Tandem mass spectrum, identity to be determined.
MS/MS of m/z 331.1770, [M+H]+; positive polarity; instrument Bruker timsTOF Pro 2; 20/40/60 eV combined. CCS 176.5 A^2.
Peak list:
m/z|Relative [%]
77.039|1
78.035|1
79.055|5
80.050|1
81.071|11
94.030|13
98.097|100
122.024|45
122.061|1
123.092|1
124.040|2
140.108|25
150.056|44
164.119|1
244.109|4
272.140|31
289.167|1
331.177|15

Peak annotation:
272.140 C15H18N3O2+, 140.108 C8H14NO+, 98.097 C6H12N+
Formula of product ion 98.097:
C6H12N+
Neutral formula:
C17H22N4O3
Rings/DBs:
9
Annotated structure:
c1(-c2cccnc2OCC)nc(C2(NC(C)=O)CCCCC2)no1
What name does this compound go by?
N-{1-[5-(2-ethoxypyridin-3-yl)-1,2,4-oxadiazol-3-yl]cyclohexyl}acetamide
